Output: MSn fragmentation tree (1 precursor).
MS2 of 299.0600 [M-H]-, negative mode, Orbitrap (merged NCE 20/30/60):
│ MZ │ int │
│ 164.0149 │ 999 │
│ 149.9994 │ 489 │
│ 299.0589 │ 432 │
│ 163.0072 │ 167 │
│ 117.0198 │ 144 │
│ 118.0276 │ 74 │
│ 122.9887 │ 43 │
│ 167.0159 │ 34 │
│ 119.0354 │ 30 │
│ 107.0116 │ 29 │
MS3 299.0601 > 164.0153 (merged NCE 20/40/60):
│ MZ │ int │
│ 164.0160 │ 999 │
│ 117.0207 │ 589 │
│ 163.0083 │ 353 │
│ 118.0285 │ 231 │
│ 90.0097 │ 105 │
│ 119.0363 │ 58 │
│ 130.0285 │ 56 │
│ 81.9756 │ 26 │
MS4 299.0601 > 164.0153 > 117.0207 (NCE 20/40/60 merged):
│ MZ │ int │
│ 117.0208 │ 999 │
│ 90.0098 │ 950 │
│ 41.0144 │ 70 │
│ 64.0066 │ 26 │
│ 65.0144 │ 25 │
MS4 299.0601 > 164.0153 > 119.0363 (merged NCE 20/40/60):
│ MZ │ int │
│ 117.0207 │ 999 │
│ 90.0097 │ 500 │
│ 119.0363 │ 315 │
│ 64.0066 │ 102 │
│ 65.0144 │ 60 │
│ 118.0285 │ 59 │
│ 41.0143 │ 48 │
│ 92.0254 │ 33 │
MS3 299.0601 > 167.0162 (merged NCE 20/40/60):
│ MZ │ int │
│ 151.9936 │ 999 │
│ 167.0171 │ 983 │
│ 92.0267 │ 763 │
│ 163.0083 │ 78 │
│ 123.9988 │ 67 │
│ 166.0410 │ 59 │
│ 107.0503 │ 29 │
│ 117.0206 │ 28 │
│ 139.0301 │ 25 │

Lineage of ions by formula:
C14H11N4O2S- -(C6H4N4)-> C8H7O2S-
1. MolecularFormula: C14H12N4O2S
2. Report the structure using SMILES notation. COc1ccc(C(=O)CSc2ncnc3nc[nH]c23)cc1
